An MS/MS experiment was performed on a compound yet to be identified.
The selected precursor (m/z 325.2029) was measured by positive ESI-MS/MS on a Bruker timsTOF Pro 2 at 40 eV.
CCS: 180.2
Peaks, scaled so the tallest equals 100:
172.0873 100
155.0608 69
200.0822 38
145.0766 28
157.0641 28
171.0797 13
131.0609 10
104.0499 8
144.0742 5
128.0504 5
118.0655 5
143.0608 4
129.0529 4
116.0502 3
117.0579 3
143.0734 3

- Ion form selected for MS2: [M+H]+
- Deduce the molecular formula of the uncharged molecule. C19H24N4O
- Resolved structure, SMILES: Cn1cc(Nc2cccc(C(=O)N(C3CCCC3)C3CC3)c2)cn1
